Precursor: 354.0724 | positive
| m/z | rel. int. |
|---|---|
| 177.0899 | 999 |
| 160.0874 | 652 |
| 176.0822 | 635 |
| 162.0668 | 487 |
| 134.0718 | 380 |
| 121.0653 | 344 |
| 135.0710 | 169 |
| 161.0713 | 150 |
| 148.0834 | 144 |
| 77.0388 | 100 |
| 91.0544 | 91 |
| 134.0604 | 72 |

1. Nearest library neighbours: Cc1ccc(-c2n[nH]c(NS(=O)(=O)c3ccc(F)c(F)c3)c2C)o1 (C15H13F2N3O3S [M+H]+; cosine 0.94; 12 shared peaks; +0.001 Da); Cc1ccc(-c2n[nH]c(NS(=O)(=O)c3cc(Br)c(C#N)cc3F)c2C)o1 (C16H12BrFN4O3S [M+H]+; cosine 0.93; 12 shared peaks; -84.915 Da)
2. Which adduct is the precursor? [M+H]+
3. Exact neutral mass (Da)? 353.0646
4. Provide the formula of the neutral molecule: C15H13F2N3O3S
5. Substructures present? sulfonamide, benzene ring, furan, pyrazole, aryl fluoride
6. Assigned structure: Cc1ccc(-c2n[nH]c(NS(=O)(=O)c3cc(F)ccc3F)c2C)o1
7. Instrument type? Bruker timsTOF Pro 2
8. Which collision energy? 40 eV
9. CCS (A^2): 178.2
